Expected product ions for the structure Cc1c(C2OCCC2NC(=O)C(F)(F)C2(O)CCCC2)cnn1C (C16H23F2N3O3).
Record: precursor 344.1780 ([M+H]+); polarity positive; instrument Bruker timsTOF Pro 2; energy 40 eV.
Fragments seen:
big peaks, 30-100%: 97.045	97.076	109.076	117.052	125.040	137.071	140.051	147.092	165.103	182.062	182.098	210.093	230.099
mid-size peaks, 5-30%: 154.067	180.083	190.094
